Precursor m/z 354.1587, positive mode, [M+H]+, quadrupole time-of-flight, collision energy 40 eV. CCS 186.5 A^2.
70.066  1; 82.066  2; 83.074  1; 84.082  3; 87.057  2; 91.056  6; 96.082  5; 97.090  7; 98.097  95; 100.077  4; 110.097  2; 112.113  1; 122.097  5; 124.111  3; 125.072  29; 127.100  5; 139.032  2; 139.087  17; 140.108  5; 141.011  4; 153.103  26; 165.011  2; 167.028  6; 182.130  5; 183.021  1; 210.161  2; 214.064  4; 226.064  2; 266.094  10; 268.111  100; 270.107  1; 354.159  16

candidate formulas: C17H24ClN3O3 (+2.3 ppm), C15H29ClNO4P (-2.4 ppm), C20H20FN3O2 (-7.2 ppm), C14H25ClF5NO (-8.7 ppm); 55 CHNOPSFCl formulas within 10 ppm
formula: C17H24ClN3O3
smiles: O=C1NCCN1C1CCN(CC(O)COc2ccc(Cl)cc2)CC1
